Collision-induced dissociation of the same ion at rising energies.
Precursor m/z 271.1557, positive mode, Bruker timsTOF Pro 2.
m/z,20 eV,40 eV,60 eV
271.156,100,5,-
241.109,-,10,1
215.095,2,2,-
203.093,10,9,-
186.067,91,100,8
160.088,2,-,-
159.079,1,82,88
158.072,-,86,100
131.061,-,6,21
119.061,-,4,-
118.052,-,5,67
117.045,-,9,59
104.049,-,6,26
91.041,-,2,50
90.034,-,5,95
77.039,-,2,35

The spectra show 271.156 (C15H19N4O+) as the strongest signal at low energy, with 158.072 (C9H8N3+) taking its place at high energy.
- Ionized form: [M+H]+
- Which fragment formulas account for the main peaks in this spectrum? 186.067 C10H8N3O+, 159.079 C11H11O+, 158.072 C9H8N3+, 104.049 C7H6N+, 91.041 C6H5N+, 90.034 C6H4N+, 77.039 C6H5+
- Formula: C15H18N4O
- Name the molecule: N-[(1S)-2,2-dimethylcyclopropyl]-4-(5-methyl-4H-1,2,4-triazol-3-yl)benzamide
- Annotated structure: Cc1nnc(-c2ccc(C(=O)NC3CC3(C)C)cc2)[nH]1
